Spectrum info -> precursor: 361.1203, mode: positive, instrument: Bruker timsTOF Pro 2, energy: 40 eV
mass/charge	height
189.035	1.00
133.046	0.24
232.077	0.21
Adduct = [M+H]+
Candidate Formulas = C21H16F4O (-2.0 ppm), C18H17FN2O5 (+2.4 ppm), C12H19F3N2O7 (-3.9 ppm), C16H16F4N2O3 (+9.2 ppm); 109 CHNOPSFCl formulas within 10 ppm
Formula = C18H17FN2O5
Smiles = COC(=O)CC1C(=O)NCCN1C(=O)c1ccc(-c2ccc(F)cc2)o1
